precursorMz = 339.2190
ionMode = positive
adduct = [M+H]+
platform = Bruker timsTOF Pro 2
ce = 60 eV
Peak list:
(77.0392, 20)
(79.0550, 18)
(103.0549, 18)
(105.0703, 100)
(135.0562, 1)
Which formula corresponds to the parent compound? C20H26N4O
functional_groups: amide; tertiary amine; benzene ring; pyrimidine
Tentative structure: c1ccc(C)c(CN2CCCN(C(=O)c3cncnc3CC)CC2)c1
